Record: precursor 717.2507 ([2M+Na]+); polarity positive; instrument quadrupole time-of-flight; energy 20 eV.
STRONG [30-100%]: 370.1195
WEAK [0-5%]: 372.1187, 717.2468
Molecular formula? C17H21N3O3S.
